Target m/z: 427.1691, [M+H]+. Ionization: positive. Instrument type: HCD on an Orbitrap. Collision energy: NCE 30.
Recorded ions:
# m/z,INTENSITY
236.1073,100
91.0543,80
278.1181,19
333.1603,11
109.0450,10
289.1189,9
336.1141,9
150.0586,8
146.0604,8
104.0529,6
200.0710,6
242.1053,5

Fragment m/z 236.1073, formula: C16H14NO+
Going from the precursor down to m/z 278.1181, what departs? C5H11NO2S
Composition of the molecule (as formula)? C23H26N2O4S
Class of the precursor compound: Organic acids and derivatives > Carboxylic acids and derivatives > Amino acids, peptides, and analogues
Which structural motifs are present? carboxylic acid; amide; thioether; benzene ring; indole
Canonical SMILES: c12cc(OCc3ccccc3)ccc1ccn2CCC(=O)NC(CCSC)C(=O)O
